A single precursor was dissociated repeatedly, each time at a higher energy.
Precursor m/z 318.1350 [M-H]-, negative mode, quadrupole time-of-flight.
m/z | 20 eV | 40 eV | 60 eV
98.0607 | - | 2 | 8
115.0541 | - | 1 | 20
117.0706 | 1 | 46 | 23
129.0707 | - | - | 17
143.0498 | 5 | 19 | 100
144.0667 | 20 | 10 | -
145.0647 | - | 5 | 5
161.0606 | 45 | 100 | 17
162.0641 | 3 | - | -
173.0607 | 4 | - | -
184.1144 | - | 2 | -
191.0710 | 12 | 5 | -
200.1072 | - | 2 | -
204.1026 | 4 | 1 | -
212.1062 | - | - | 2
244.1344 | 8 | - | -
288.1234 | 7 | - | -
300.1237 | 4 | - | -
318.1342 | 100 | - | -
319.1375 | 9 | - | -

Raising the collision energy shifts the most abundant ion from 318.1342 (C17H20NO5-) to 143.0498 (C10H7O-).
{"fragments": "191.0710 C11H11O3-, 161.0606 C10H9O2-, 144.0667 C6H10NO3-, 143.0498 C10H7O-, 129.0707 C10H9-, 117.0706 C9H9-, 115.0541 C9H7-", "formula": "C17H21NO5", "smiles": "C1CN(C(=O)CC2OCCc3ccccc32)CC(CC(=O)O)O1"}
